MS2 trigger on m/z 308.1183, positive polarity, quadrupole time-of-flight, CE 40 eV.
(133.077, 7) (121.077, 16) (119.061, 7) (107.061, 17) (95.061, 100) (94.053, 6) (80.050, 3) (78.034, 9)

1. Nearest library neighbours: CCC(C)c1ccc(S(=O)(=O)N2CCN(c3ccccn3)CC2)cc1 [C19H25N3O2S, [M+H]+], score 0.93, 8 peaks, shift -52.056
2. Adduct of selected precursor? [M+H]+
3. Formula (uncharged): C13H17N5O2S
4. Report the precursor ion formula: C13H18N5O2S+
5. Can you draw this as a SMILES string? Cn1nccc1S(=O)(=O)N1CCN(c2ccccn2)CC1
6. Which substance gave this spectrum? 1-[(1-methyl-1H-pyrazol-5-yl)sulfonyl]-4-(pyridin-2-yl)piperazine
